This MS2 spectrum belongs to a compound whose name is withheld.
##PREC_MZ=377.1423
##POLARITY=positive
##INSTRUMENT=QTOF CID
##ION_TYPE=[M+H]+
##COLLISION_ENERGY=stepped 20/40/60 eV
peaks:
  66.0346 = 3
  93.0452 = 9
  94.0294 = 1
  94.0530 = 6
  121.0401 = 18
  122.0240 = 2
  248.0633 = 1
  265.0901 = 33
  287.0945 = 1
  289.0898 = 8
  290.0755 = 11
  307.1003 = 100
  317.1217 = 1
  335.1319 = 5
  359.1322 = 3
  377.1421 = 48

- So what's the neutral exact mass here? 376.1347
- What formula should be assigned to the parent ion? C18H19F2N4O3+
- Formula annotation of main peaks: 307.1003 C14H13F2N4O2+; 290.0755 C14H10F2N3O2+; 265.0901 C12H11F2N4O+; 121.0401 C6H5N2O+; 93.0452 C5H5N2+
- m/z 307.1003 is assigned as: C14H13F2N4O2+
- The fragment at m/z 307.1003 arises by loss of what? C4H6O
- What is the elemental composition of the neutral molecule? C18H18F2N4O3
- Unsaturation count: 11
- Predicted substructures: amide, benzene ring, pyridine, aryl fluoride
- Which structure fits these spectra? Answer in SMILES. CC(=O)Nc1cc(NC(=O)c2ccnc(NC(=O)C(C)C)c2)c(F)cc1F
